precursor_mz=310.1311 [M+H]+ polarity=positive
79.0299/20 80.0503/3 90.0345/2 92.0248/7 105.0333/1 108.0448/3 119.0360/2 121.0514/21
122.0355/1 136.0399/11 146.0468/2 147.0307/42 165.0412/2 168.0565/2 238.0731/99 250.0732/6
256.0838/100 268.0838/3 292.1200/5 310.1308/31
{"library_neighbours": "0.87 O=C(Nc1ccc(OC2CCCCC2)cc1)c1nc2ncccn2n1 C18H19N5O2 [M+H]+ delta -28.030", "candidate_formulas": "C14H20N3O3P (-1.3 ppm), C16H15N5O2 (+4.0 ppm), C11H13F2N9 (-7.7 ppm); 31 CHNOPSFCl formulas within 10 ppm", "formula": "C16H15N5O2", "fragments": "292.1200 C16H14N5O+, 256.0838 C12H10N5O2+, 250.0732 C13H8N5O+, 238.0731 C12H8N5O+, 147.0307 C6H3N4O+, 136.0399 C7H6NO2+, 121.0514 C5H5N4+, 80.0503 C5H6N+", "smiles": "O=C(Nc1ccccc1OCC1CC1)c1nc2ncccn2n1", "instrument": "Bruker timsTOF Pro 2", "collision_energy": "stepped 20/40/60 eV"}
